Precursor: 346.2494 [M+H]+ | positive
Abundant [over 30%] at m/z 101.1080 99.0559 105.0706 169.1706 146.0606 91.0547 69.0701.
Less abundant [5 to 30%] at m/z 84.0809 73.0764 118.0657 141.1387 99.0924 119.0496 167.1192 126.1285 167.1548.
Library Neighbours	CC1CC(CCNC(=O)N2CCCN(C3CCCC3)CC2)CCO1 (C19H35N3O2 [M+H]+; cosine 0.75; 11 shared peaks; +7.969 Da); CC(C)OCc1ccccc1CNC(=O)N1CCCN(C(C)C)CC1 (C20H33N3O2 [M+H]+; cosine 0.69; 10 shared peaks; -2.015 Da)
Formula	C20H31N3O2
Fragments	169.1706 C10H21N2+, 146.0606 C9H8NO+, 105.0706 C8H9+, 101.1080 C5H13N2+, 99.0559 C4H7N2O+, 91.0547 C7H7+, 84.0809 C5H10N+, 69.0701 C5H9+
Smiles	COCc1ccccc1CNC(=O)N1CCCN(C2CCCC2)CC1
Name	4-cyclopentyl-N-{[2-(methoxymethyl)phenyl]methyl}-1,4-diazepane-1-carboxamide
Instrument	Bruker timsTOF Pro 2
Collision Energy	60 eV
Ccs	179.2
